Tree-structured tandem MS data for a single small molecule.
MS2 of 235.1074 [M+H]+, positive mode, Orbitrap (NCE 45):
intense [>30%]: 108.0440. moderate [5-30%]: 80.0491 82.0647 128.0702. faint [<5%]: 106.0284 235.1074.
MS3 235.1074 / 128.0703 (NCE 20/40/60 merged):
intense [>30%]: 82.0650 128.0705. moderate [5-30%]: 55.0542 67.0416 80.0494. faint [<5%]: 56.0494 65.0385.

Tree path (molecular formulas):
C12H15N2O3+, minus C6H5NO gives C6H10NO2+
Which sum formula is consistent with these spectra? C12H14N2O3. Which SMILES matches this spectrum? O=C(O)C1CCN(C(=O)c2cccnc2)CC1.
